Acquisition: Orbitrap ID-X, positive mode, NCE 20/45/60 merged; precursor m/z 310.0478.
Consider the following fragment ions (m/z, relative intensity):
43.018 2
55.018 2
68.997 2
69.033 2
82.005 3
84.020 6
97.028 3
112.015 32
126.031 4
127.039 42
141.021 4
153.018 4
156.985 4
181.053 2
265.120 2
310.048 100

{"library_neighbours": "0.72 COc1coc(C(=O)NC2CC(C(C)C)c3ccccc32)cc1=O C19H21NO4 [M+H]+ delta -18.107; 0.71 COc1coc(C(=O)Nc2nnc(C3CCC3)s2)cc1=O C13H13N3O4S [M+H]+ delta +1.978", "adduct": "[M+H]+", "formula": "C14H12ClNO5", "groups": "amide; methoxy; benzene ring; aryl chloride", "smiles": "c1c(NC(=O)c2cc(=O)c(OC)co2)ccc(OC)c1Cl"}
